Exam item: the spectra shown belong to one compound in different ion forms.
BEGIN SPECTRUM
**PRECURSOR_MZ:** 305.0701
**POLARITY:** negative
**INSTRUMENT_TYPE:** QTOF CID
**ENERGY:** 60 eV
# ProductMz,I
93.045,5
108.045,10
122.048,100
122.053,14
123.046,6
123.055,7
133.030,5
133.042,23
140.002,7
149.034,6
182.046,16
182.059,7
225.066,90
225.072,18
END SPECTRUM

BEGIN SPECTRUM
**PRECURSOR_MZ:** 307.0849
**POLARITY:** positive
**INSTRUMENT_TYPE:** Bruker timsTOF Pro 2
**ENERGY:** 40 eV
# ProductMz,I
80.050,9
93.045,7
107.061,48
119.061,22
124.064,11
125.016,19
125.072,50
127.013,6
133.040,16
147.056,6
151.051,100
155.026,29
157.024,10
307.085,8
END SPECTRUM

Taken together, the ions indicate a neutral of 306.0774 from 305.0701 as [M-H]-, 306.0776 from 307.0849 as [M+H]+.
{"formula": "C15H15ClN2O3", "fragments": "from the [M+H]+ precursor, 155.026 C8H8ClO+, 151.051 C7H7N2O2+, 125.072 C6H9N2O+, 119.061 C7H7N2+, 107.061 C6H7N2+", "smiles": "c1(OC)cccc(Cl)c1CC(=O)Nc1c[nH]c(=O)c(C)c1"}
